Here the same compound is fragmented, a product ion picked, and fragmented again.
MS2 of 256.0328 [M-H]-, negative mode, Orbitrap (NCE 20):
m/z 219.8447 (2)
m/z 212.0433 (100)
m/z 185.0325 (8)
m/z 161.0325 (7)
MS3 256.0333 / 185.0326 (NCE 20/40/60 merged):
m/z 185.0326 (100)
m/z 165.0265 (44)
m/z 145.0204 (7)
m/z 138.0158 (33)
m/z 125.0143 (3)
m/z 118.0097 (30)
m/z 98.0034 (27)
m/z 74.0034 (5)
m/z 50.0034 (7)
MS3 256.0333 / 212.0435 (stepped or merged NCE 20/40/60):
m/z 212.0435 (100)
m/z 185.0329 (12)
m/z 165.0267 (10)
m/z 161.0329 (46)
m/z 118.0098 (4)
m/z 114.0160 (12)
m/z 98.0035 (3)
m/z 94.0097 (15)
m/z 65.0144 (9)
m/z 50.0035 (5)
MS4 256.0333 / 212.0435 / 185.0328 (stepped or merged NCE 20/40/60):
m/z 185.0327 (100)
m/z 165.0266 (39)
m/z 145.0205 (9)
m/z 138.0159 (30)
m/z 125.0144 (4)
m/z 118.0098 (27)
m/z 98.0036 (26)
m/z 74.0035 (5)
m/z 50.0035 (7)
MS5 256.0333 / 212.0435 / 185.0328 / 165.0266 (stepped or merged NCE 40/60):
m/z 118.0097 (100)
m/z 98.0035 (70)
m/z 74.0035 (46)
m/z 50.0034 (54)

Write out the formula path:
C10H5F3N3O2-, minus CO2 gives C9H5F3N3-, minus CHN gives C8H4F3N2-, minus FH gives C8H3F2N2-
Q: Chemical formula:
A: C10H6F3N3O2
Q: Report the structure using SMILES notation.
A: n1(-c2ccc(C(F)(F)F)cn2)ccc(C(=O)O)n1
